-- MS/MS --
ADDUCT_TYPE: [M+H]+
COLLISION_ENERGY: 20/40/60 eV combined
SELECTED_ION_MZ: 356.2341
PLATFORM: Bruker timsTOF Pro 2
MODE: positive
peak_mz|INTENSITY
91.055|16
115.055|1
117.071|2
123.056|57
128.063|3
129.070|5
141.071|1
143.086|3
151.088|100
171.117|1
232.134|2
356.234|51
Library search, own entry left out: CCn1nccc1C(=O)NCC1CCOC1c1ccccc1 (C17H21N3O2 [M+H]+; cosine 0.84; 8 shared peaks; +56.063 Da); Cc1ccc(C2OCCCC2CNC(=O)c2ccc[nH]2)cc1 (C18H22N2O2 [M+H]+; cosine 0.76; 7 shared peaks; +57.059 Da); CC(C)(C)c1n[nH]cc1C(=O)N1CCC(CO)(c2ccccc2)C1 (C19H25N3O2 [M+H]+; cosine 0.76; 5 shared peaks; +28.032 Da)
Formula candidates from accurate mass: C15H35Cl2N5 (-0.4 ppm), C21H29N3O2 (+2.4 ppm), C18H33ClF3N (+4.1 ppm), C10H29N9O5 (-6.6 ppm), C17H25N9 (+9.9 ppm); 31 CHNOPSFCl formulas within 10 ppm
Determine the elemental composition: C21H29N3O2
Top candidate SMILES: CCn1nc(C)c(C(=O)N2CCC(CO)(Cc3ccccc3)CC2)c1C
